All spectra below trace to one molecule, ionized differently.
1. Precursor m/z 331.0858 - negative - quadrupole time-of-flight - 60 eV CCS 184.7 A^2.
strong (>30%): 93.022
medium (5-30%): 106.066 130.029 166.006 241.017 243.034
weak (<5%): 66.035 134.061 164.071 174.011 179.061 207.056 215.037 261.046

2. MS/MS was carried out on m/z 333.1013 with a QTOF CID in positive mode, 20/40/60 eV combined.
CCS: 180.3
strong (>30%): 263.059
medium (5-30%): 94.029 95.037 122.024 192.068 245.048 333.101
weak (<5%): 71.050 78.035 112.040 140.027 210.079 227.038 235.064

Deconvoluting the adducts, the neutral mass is 332.0931 from 331.0858 as [M-H]-, 332.0940 from 333.1013 as [M+H]+.
Formula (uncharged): C17H17ClN2O3. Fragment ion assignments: from the [M-H]- precursor, 243.034 C13H8ClN2O-; 241.017 C13H6ClN2O-; 166.006 C8H5ClNO-; 130.029 C8H4NO-; 106.066 C7H8N-. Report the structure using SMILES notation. c1cc(C(=O)Nc2cc(Cl)ccc2C)cc(OC2CCOC2)n1. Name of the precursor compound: N-(5-chloro-2-methylphenyl)-2-(oxolan-3-yloxy)pyridine-4-carboxamide.
